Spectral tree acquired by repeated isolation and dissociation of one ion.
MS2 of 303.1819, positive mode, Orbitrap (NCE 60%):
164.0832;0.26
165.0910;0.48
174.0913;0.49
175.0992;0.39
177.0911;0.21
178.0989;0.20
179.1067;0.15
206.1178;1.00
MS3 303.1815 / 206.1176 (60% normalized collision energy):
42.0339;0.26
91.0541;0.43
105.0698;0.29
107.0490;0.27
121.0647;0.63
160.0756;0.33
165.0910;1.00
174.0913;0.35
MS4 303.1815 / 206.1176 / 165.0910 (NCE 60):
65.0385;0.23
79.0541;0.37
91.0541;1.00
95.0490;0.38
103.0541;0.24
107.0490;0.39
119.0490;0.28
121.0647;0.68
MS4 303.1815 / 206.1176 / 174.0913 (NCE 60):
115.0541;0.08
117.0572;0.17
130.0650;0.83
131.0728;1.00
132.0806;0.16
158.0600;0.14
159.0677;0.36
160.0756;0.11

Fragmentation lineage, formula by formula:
C16H23N4O2+, minus C4H7N3 gives C12H16NO2+, minus C2H3N gives C10H13O2+
C16H23N4O2+, minus C4H7N3 gives C12H16NO2+, minus CH4O gives C11H12NO+
Adduct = [M+H]+
Formula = C16H22N4O2
Smiles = O(C)c1cc2c(cc1OC)CN(Cc1nnc(C)n1C)CC2
